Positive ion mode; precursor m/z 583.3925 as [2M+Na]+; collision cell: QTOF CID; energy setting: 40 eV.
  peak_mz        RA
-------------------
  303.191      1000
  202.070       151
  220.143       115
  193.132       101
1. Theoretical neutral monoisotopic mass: 280.2012
2. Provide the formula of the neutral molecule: C13H24N6O
3. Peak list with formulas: 303.191 C13H24N6NaO+; 202.070 C7H9N5NaO+; 193.132 C9H18N2NaO+
4. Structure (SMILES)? CCCN(CCC)C(=O)NC(C)c1nnnn1C1CC1
5. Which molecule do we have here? 1-[1-(1-cyclopropyl-1H-1,2,3,4-tetrazol-5-yl)ethyl]-3,3-dipropylurea
